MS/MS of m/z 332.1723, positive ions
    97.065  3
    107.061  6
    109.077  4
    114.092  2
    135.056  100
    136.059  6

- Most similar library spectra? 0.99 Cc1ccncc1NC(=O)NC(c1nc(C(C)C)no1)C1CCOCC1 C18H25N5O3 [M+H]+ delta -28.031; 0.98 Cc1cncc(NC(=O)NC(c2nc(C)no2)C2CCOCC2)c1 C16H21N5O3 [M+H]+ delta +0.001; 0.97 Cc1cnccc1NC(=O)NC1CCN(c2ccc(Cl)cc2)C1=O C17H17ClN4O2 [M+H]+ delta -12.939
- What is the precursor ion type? [M+H]+
- what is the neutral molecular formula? C16H21N5O3
- Predicted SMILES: Cc1noc(C(NC(=O)Nc2cnccc2C)C2CCOCC2)n1
- Instrument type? Bruker timsTOF Pro 2
- Collision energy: 40 eV
- CCS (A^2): 186.7
